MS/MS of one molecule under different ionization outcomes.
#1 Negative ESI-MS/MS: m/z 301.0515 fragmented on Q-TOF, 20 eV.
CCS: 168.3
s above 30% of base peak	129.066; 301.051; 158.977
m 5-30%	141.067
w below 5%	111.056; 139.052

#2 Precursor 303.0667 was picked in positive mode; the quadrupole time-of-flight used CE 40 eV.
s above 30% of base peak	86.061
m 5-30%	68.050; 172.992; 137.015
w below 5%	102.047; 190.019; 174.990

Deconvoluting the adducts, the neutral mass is 302.0588 from 301.0515 as [M-H]-; 302.0594 from 303.0667 as [M+H]+.
Formula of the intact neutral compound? C13H16Cl2N2O2
Which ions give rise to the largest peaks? from the [M+H]+ precursor, 172.992 C8H7Cl2+; 137.015 C8H6Cl+; 86.061 C4H8NO+; 68.050 C4H6N+
Which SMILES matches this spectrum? O=C(NCCc1cccc(Cl)c1Cl)C1CC(O)CN1
